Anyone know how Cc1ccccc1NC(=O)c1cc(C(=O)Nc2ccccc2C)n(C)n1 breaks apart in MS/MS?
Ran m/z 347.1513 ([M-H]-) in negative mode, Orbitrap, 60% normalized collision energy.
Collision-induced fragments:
mass,relative abundance
64.0060,3
65.0138,100
79.0295,4
106.0654,19
116.0499,2
141.0450,3
183.0552,2
214.0976,9
